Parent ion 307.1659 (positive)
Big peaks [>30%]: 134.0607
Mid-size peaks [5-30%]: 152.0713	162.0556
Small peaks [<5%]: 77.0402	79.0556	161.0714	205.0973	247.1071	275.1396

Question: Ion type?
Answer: [M+H]+
Question: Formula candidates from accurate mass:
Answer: C13H23FN2O5 (-1.6 ppm), C16H22N2O4 (+2.2 ppm), C14H27O5P (-3.2 ppm), C15H25F2O2P (+8.5 ppm); 24 CHNOPSFCl formulas within 10 ppm
Question: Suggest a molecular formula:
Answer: C16H22N2O4
Question: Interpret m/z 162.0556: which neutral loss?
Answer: C7H15NO2
Question: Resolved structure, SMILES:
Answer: C1COCC(CCOC)N1C(=O)c1cc2c(cn1)OCCC2
Question: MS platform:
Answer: Bruker timsTOF Pro 2
Question: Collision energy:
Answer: 40 eV
Question: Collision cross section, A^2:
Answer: 170.8
